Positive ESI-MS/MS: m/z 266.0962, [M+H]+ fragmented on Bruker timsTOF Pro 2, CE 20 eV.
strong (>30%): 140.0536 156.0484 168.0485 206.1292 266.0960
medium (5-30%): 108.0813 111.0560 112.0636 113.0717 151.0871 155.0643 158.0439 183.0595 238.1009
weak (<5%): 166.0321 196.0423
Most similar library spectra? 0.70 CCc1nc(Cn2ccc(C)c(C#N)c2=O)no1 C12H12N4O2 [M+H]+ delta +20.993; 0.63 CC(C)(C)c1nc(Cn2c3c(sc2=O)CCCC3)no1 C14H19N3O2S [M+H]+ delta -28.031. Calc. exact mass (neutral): 265.0885. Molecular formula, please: C12H15N3O2S. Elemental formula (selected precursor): C12H16N3O2S+. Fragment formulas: 168.0485 C8H10NOS+, 156.0484 C7H10NOS+, 140.0536 C7H10NS+, 112.0636 C5H8N2O+, 111.0560 C5H7N2O+. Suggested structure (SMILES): CCc1noc(Cn2c3c(sc2=O)CCCC3)n1.
